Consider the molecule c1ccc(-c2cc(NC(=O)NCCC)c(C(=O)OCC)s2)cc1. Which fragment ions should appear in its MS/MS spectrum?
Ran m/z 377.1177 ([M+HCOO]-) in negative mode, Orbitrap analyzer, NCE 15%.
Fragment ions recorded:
44.9977 100 CHO2-
246.0590 9 C13H12NO2S-
285.0703 7 C15H13N2O2S-
331.1124 40 C17H19N2O3S-
